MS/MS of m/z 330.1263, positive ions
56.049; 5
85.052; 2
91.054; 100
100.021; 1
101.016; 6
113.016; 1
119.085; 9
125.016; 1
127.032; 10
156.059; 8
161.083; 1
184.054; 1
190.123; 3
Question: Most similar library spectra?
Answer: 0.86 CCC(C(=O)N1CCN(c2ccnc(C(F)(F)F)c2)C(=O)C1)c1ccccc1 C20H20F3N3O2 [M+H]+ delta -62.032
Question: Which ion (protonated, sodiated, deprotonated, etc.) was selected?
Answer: [M+H]+
Question: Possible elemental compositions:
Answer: C12H19F4N3OS (+1.6 ppm), C17H19N3O2S (-2.4 ppm), C18H20NO3P (+2.9 ppm); 29 CHNOPSFCl formulas within 5 ppm
Question: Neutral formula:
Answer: C17H19N3O2S
Question: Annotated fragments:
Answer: 156.059 C6H10N3S+; 127.032 C5H7N2S+; 119.085 C9H11+; 101.016 C3H5N2S+; 91.054 C7H7+
Question: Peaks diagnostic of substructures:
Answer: 91.054 = benzyl/tropylium
Question: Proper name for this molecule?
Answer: 4-(2-phenylbutanoyl)-1-(1,3-thiazol-2-yl)piperazin-2-one
Question: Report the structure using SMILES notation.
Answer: CCC(C(=O)N1CCN(c2nccs2)C(=O)C1)c1ccccc1
Question: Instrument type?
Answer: Orbitrap ID-X
Question: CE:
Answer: NCE 60
